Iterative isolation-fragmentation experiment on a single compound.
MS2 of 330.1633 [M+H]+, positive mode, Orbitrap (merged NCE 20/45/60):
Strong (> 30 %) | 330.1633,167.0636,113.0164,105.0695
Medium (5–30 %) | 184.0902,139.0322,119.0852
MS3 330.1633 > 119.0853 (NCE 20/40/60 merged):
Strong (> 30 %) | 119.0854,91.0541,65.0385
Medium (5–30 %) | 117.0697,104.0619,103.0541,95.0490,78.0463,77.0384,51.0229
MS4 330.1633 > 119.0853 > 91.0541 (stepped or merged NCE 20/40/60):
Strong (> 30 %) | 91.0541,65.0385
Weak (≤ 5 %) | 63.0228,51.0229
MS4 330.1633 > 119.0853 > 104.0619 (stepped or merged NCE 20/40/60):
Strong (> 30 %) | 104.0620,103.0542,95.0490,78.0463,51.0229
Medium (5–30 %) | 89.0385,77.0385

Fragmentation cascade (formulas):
C18H24N3OS+ -(C9H13N3OS)-> C9H11+ -(C2H4)-> C7H7+
C18H24N3OS+ -(C9H13N3OS)-> C9H11+ -(CH3)-> C8H8+
formula: C18H23N3OS
smiles: Cc1ccccc1CCC(=O)NC1CCN(c2nccs2)CC1
